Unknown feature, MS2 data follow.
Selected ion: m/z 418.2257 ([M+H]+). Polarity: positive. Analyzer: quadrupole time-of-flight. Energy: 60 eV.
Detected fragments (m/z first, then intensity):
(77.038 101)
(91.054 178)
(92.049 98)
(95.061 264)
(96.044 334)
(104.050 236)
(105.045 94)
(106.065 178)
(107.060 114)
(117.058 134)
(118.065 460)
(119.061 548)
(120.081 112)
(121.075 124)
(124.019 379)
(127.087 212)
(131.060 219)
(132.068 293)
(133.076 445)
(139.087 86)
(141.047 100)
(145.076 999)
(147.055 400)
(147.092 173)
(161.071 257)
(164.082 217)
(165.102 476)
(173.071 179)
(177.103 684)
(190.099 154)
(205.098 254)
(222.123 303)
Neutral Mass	417.2176
Precursor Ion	C21H29FN5O3+
Fragments	177.103 C10H13N2O+, 165.102 C9H13N2O+, 147.055 C8H7N2O+, 145.076 C9H9N2+, 133.076 C8H9N2+, 124.019 C6H3FNO+, 119.061 C7H7N2+, 118.065 C8H8N+
Formula	C21H28FN5O3
Rdbe	10
Smiles	CC(C)(C)N1C(=O)CC(CNC(=O)c2ccncc2F)C1c1cnn(CCOC)c1
